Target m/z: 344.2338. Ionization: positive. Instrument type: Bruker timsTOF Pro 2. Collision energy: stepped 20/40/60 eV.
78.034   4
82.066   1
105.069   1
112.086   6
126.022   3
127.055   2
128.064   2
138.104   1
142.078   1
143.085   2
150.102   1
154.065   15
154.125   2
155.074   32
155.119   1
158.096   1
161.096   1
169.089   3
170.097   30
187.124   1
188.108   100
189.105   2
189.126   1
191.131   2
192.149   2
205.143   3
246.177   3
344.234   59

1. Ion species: [M+H]+
2. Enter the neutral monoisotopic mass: 343.2260
3. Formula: C20H29N3O2
4. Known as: N-[2-(cyclopentylformamido)ethyl]-5-methyl-2-(pyrrolidin-1-yl)benzamide
5. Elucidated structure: Cc1ccc(N2CCCC2)c(C(=O)NCCNC(=O)C2CCCC2)c1
